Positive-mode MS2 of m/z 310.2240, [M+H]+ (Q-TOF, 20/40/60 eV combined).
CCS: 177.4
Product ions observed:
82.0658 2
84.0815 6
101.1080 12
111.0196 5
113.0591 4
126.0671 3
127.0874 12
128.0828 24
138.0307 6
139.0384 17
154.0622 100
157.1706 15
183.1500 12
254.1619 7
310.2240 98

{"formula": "C15H27N5O2", "fragments": "157.1706 C9H21N2+; 154.0622 C6H8N3O2+; 139.0384 C5H5N3O2+; 128.0828 C5H10N3O+; 127.0874 C6H11N2O+", "smiles": "C(=O)(NCC1CCN(C(C)(C)C)C1)Nc1cc(OC)n(C)n1"}
